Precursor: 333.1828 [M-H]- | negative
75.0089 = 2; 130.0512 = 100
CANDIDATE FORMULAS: C18H32ClFS (+1.0 ppm), C18H26N2O4 (+2.5 ppm), C16H28F2N2OS (+3.1 ppm); 29 CHNOPSFCl formulas within 10 ppm
FORMULA: C18H26N2O4
FRAGMENTS: 130.0512 C5H8NO3-
GROUPS: carboxylic acid, urea, benzene ring, morpholine
NAME: 4-[(2-benzyl-3-methylbutyl)carbamoyl]morpholine-2-carboxylic acid
SMILES: CC(C)C(CNC(=O)N1CCOC(C(=O)O)C1)Cc1ccccc1
INSTRUMENT: Bruker timsTOF Pro 2
COLLISION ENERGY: 60 eV
CCS: 181.2
